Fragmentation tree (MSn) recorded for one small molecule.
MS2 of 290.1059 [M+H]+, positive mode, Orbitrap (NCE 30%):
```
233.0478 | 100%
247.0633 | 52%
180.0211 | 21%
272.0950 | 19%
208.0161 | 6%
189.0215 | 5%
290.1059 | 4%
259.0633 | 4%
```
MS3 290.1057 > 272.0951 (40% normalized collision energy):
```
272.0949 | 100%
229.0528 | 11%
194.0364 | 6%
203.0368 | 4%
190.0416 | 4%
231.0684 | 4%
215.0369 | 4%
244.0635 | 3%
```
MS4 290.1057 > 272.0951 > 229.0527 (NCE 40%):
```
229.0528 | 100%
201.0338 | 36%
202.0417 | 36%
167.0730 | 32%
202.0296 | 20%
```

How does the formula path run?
C15H17ClN3O+ -(H2O)-> C15H15ClN3+ -(C2H5N)-> C13H10ClN2+
Chemical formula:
C15H16ClN3O
SMILES:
CN1CCN(C(=O)c2cc(Cl)c3ccccc3n2)CC1
